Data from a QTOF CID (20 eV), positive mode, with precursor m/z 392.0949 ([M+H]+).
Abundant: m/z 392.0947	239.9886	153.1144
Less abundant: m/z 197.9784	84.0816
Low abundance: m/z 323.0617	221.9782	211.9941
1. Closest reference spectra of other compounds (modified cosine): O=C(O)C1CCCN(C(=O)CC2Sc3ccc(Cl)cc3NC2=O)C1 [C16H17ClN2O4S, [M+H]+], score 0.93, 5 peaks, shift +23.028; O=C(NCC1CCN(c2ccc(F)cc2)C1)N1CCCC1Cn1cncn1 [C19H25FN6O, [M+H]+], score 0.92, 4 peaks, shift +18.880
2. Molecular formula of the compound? C17H18ClN5O2S
3. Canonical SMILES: O=C1Nc2cc(Cl)ccc2SC1CC(=O)N1CCC(n2cncn2)CC1
4. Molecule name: 6-chloro-2-{2-oxo-2-[4-(1H-1,2,4-triazol-1-yl)piperidin-1-yl]ethyl}-3,4-dihydro-2H-1,4-benzothiazin-3-one
